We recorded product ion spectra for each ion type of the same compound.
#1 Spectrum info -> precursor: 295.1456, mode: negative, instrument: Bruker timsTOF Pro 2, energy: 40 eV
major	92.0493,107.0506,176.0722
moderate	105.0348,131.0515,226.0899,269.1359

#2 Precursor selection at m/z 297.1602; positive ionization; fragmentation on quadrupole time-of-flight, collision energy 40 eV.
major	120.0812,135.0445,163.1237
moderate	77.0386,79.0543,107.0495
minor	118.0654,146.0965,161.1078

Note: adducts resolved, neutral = 296.1529 from 295.1456 as [M-H]-; 296.1529 from 297.1602 as [M+H]+.
What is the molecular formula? C18H20N2O2
Peak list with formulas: from the [M+H]+ precursor, 163.1237 C10H15N2+, 135.0445 C8H7O2+, 120.0812 C8H10N+, 107.0495 C7H7O+, 77.0386 C6H5+
Please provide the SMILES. Cc1ccc(O)c(C(=O)N2CCN(c3ccccc3)CC2)c1
